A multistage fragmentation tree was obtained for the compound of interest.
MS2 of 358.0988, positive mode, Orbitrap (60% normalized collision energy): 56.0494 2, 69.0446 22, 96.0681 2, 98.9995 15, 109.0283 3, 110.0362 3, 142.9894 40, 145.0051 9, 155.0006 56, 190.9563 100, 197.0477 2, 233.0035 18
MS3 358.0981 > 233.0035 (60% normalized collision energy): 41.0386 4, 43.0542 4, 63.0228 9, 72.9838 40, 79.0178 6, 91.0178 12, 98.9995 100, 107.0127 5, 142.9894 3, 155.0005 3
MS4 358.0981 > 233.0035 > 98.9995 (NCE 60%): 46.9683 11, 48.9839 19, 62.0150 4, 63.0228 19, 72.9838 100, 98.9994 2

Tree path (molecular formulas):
C15H21ClN3O3S+ -(C6H11N3)-> C9H10ClO3S+ -(C4H6O3S)-> C5H4Cl+
{"adduct": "[M+H]+", "formula": "C15H20ClN3O3S", "smiles": "CCCOc1cc(S(=O)(=O)NCCCn2ccnc2)ccc1Cl"}
